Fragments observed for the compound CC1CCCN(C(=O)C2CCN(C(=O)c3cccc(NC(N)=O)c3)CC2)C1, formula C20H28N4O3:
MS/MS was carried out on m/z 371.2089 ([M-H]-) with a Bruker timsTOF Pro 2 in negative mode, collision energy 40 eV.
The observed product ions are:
dominant (> 30 %) at m/z 328.204,229.098,135.057.
intermediate (5–30 %) at m/z 230.094,229.107,204.123,203.120,203.116,147.058,147.054,120.045,93.035.
